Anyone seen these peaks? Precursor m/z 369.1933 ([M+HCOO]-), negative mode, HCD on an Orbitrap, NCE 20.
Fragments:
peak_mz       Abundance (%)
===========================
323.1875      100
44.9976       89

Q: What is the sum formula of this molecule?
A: C19H24N4O
Q: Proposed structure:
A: Cc1ccc(NC(=O)N2C3CCC2CC(n2cccn2)C3)cc1C
